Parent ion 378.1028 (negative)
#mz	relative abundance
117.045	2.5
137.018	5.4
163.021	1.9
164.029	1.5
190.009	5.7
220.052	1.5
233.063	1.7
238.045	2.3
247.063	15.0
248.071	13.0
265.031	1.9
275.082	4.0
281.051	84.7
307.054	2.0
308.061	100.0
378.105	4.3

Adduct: [M-H]-
Formula: C19H17N5O2S
Fragments: 308.061 C15H10N5OS-; 190.009 C8H4N3OS-
Smiles: CCCC(=O)Nc1nc2ccc(NC(=O)c3ccnc4[nH]ccc34)cc2s1
Instrument: Bruker timsTOF Pro 2
Collision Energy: 40 eV
Ccs: 199.9
